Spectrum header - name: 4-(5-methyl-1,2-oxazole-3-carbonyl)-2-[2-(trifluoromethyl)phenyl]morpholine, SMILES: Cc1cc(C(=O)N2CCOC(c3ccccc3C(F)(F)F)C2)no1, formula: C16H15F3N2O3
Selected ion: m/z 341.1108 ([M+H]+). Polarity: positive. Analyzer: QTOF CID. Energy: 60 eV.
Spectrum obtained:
101.0391|7
109.0425|13
110.0243|100
127.0545|14
128.0499|47
133.0455|30
146.0408|14
146.0538|9
147.0563|10
148.0565|27
151.0357|21
154.0658|7
158.0412|12
159.0422|12
166.0474|8
174.0713|7
Collision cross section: 169.1
